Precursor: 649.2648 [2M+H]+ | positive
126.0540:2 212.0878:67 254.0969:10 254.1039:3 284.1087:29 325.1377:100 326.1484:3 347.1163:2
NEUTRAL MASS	324.1285
FORMULA	C16H18F2N2O3
SMILES	c1cc(F)c(F)cc1C1CN(C(=O)C2CN(C(C)=O)C2)CCO1
NAME	1-{3-[2-(3,4-difluorophenyl)morpholine-4-carbonyl]azetidin-1-yl}ethan-1-one
INSTRUMENT	Bruker timsTOF Pro 2
COLLISION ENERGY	40 eV
CCS	243.8
